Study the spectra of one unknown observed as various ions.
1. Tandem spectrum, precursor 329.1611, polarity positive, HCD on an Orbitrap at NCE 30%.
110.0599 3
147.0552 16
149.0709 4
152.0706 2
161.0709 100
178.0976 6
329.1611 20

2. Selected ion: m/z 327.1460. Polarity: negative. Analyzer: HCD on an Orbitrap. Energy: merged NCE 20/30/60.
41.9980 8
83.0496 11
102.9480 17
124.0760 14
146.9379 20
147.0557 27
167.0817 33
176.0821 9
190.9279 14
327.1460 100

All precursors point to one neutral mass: 328.1538 from 329.1611 as [M+H]+, 328.1533 from 327.1460 as [M-H]-.
1. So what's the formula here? C17H20N4O3
2. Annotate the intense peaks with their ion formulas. from the [M+H]+ precursor, 178.0976 C9H12N3O+; 161.0709 C9H9N2O+; 149.0709 C8H9N2O+; 147.0552 C8H7N2O+
3. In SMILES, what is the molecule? c1cc(-c2ccc(CNC(=O)CCc3c(C)noc3C)o2)n(C)n1
